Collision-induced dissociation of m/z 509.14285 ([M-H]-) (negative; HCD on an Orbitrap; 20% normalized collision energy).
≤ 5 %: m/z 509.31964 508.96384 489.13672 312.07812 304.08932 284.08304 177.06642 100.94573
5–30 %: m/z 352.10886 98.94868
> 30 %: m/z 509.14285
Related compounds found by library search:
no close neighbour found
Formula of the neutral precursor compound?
C26H21F3N4O4
Which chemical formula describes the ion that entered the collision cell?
C26H20F3N4O4-
Which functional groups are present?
amide; benzene ring; pyridine; aryl fluoride
Give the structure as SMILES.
O=C(Nc1cc(Oc2cc(F)c(NC(=O)C3(C(=O)Nc4ccc(F)cc4)CC3)cc2F)ccn1)C1CC1
Which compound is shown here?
Altiratinib
